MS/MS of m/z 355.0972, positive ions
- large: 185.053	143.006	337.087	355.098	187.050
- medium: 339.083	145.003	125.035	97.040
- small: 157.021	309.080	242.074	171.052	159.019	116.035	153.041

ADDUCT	[M+H]+
FORMULA	C15H16ClFN4O3
PRECURSOR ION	C15H17ClFN4O3+
FRAGMENTS	337.087 C15H15ClFN4O2+, 185.053 C10H11ClF+, 143.006 C7H5ClF+
SMILES	C(=O)(Cn1cc(C(=O)O)nn1)NC(c1ccc(Cl)cc1F)C(C)C
INSTRUMENT	Bruker timsTOF Pro 2
COLLISION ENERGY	20 eV
CCS	189.8
